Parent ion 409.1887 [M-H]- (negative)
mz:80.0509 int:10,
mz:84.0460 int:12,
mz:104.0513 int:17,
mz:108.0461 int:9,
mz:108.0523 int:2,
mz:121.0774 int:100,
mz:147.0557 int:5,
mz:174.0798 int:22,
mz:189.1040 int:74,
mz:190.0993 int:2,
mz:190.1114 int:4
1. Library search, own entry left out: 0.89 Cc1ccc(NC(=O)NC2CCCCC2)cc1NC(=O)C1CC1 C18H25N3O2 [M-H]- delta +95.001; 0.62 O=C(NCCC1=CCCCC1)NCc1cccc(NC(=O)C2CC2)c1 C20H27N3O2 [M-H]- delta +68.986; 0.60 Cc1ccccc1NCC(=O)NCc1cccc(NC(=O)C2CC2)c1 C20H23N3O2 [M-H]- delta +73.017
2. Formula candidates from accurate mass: C16H32Cl2N6O2 (-1.0 ppm), C13H28FN8O4P (+1.1 ppm), C22H26N4O4 (+1.4 ppm), C19H36ClO5P (-7.1 ppm), C25H28ClFN2 (+8.5 ppm); 102 CHNOPSFCl formulas within 10 ppm
3. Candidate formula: C22H26N4O4
4. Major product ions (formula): 189.1040 C11H13N2O-, 174.0798 C10H10N2O-, 147.0557 C8H7N2O-, 121.0774 C7H9N2-, 108.0461 C6H6NO-, 104.0513 C7H6N-, 84.0460 C4H6NO-, 80.0509 C5H6N-
5. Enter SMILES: N(C(=O)C1CC1)c1ccc(C)c(NC(=O)NC2CCN(C(=O)c3ccoc3)CC2)c1
6. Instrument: Bruker timsTOF Pro 2
7. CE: 60 eV
8. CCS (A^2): 199.7
